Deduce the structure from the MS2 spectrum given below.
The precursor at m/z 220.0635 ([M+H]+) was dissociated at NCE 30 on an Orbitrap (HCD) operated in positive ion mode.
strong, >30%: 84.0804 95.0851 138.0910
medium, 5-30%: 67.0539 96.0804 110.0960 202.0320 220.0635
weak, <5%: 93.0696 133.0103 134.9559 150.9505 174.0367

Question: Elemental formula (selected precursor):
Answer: C8H14NO4S+
Question: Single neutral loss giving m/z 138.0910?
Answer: H2O3S
Question: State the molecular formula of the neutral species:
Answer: C8H13NO4S
Question: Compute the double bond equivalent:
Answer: 3
Question: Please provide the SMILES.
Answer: CC12CCCN1S(=O)(=O)C(C(=O)O)C2
